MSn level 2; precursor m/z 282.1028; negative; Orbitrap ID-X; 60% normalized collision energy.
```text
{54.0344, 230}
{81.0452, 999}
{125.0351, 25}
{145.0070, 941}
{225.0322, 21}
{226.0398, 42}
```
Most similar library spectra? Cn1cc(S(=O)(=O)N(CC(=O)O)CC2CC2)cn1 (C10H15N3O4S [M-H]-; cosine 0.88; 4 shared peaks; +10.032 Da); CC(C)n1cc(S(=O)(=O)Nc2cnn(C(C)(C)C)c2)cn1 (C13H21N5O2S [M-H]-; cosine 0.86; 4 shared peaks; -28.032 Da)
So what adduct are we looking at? [M-H]-
Candidate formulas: C11H17N5O2S (-0.8 ppm), C12H23Cl2NO2 (-1.8 ppm), C8H15F2N5O4 (+3.1 ppm), C19H13N3 (-3.1 ppm), C8H18FN5O3S (-4.8 ppm); 12 CHNOPSFCl formulas within 5 ppm
Which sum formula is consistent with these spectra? C11H17N5O2S
What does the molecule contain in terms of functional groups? sulfonamide, pyrazole
Resolved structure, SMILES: Cn1nccc1S(=O)(=O)Nc1cnn(C(C)(C)C)c1
